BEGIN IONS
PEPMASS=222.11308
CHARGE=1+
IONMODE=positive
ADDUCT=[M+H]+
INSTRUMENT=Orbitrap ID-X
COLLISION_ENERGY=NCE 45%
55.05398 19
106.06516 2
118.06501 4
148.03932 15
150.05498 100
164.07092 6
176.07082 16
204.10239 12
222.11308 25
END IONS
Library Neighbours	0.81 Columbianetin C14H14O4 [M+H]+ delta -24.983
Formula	C12H15NO3
Fragments	204.10239 C12H14NO2+, 176.07082 C10H10NO2+, 164.07092 C9H10NO2+, 150.05498 C8H8NO2+, 148.03932 C8H6NO2+, 118.06501 C8H8N+, 55.05398 C4H7+
Neutral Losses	H2O (water) to 204.10239
Rdbe	6
Groups	carboxylic acid, alcohol, aniline nitrogen, benzene ring, piperidine
Smiles	O=C(O)c1ccc(N2CCC(O)CC2)cc1
